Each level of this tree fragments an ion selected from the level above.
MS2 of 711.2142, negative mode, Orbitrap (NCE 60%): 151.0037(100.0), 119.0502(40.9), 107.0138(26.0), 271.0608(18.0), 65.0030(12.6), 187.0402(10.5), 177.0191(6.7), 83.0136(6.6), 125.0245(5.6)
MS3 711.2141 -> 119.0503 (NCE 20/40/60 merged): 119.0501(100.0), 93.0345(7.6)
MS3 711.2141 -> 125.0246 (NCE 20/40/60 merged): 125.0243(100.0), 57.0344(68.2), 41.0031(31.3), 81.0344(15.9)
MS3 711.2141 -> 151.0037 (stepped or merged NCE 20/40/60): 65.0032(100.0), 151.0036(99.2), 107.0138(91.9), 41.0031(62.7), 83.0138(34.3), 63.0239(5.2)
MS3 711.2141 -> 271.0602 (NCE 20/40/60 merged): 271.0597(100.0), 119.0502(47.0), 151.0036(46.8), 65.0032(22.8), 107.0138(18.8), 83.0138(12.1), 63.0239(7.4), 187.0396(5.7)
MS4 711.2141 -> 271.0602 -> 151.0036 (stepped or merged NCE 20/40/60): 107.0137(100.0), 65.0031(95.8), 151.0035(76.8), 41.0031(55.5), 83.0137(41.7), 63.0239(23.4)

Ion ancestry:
C32H39O18- -(C24H32O17)-> C8H7O-
C32H39O18- -(C26H34O15)-> C6H5O3-
C32H39O18- -(C25H36O14)-> C7H3O4-
C32H39O18- -(C17H28O13)-> C15H11O5- -(C8H8O)-> C7H3O4-
{"adduct": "[M-H]-", "formula": "C32H40O18", "class": "Phenylpropanoids and polyketides > Flavonoids > Flavonoid glycosides", "smiles": "CC1OC(OC2C(Oc3cc(O)c4c(c3)OC(c3ccc(O)cc3)CC4=O)OC(COC3OCC(O)C(O)C3O)C(O)C2O)C(O)C(O)C1O", "name": "Theaflavanoside II", "reported_from": "Camellia sinensis"}
